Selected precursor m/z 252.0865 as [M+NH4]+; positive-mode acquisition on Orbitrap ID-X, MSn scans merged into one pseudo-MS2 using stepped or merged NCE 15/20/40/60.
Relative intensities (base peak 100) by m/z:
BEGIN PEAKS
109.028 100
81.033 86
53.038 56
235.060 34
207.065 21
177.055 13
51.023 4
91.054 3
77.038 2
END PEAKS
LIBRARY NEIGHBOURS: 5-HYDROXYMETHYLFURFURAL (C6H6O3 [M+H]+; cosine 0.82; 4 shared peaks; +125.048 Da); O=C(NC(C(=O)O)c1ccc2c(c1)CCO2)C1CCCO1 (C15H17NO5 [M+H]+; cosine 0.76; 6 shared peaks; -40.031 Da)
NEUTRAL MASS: 234.0528
CANDIDATE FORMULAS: C12H10O5 (-0.6 ppm), C7H11ClN4O3 (+3.0 ppm), C6H11N4O4P (+3.8 ppm), C13H14S2 (-4.3 ppm), C7H13F3O3S (-4.6 ppm); 9 CHNOPSFCl formulas within 5 ppm
FORMULA: C12H10O5
CLASS: Organic oxygen compounds / Organooxygen compounds
GROUPS: aldehyde, furan
SMILES: O=Cc1ccc(COCc2ccc(C=O)o2)o1
NAME: Cirsiumaldehyde
